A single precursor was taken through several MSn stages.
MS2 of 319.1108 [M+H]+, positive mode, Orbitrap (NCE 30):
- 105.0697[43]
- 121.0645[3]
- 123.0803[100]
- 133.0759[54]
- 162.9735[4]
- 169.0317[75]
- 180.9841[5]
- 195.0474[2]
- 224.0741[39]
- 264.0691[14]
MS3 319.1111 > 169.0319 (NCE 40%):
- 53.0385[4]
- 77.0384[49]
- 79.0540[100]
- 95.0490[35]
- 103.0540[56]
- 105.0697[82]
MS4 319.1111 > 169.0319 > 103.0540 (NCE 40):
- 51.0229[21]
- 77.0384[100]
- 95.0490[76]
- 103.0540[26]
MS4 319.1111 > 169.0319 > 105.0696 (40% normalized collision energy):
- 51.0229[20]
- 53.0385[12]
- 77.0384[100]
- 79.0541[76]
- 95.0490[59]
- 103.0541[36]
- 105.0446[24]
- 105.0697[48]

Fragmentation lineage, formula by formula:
C16H19N2O3S+ -(C8H10N2O)-> C8H9O2S+ -(H2O2S)-> C8H7+
C16H19N2O3S+ -(C8H10N2O)-> C8H9O2S+ -(O2S)-> C8H9+
{"formula": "C16H18N2O3S", "smiles": "O=S(=O)(c1cc(C)ccc1C)N1CC(Oc2ccncc2)C1"}
